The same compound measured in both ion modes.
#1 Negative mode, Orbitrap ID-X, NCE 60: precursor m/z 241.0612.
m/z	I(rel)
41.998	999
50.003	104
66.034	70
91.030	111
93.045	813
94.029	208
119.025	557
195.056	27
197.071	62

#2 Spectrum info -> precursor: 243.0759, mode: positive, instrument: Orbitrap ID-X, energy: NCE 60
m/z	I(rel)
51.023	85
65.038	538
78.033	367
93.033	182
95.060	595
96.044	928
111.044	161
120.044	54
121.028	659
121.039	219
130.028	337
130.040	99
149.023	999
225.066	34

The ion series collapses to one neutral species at 242.0685 from 241.0612 as [M-H]-; 242.0686 from 243.0759 as [M+H]+.
What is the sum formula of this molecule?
C13H10N2O3
What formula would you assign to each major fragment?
from the [M-H]- precursor, 197.071 C12H9N2O-, 119.025 C6H3N2O-, 93.045 C5H5N2-, 91.030 C5H3N2-, 41.998 CNO-
Propose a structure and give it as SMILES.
OC(=O)c1ccccc1C(=O)Nc1ccccn1
